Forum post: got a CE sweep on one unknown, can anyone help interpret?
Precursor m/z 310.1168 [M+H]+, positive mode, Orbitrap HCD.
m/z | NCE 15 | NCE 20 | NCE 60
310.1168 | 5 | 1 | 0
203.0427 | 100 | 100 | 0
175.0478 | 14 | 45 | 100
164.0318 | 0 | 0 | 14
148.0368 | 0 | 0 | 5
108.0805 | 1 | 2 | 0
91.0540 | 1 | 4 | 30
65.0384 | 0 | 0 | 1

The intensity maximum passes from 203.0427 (C8H6F3N2O+) at low energy to 175.0478 (C7H6F3N2+) at high energy.
Assigned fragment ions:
203.0427 C8H6F3N2O+; 175.0478 C7H6F3N2+; 91.0540 C7H7+
Provide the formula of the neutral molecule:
C15H14F3N3O
Deduced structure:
O=C(CNc1ccc(C(F)(F)F)cn1)NCc1ccccc1
